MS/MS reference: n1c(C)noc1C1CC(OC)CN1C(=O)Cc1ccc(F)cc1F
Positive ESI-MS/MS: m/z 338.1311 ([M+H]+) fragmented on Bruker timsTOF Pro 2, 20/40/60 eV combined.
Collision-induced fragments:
68.050 -- 12
100.076 -- 100
101.020 -- 3
107.030 -- 3
127.036 -- 84
184.109 -- 30
254.099 -- 25
338.132 -- 30
CCS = 171.9
